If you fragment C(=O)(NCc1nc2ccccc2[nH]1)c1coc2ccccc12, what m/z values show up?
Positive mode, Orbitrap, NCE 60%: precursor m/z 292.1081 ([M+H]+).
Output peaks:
BEGIN PEAKS
- 145.0280 100
- 131.0600 27
- 89.0382 17
- 117.0331 6
- 104.0491 5
END PEAKS
